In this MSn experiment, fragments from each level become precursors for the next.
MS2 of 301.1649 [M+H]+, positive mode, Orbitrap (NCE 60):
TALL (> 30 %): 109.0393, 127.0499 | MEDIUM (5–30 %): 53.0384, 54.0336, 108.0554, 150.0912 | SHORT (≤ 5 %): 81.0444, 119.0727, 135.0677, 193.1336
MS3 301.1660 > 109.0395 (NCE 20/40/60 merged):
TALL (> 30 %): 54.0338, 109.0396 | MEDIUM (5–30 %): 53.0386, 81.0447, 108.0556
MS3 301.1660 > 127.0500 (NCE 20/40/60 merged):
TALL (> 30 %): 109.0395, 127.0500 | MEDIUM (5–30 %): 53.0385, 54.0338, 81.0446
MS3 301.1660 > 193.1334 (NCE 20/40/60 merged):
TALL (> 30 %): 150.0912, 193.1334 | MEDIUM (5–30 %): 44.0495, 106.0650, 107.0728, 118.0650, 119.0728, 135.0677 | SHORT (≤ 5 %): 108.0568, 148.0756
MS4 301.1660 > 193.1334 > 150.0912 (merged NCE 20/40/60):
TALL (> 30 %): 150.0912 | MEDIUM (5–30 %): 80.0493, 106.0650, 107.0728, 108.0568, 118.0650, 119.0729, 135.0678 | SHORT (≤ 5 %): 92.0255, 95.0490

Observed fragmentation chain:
C16H21N4O2+ -(C11H16N2O)-> C5H5N2O+
C16H21N4O2+ -(C5H4N2O)-> C11H17N2O+ -(C2H5N)-> C9H12NO+
What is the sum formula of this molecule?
C16H20N4O2
Annotation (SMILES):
COc1cccc(N2CCN(C(=O)c3[nH]ncc3C)CC2)c1
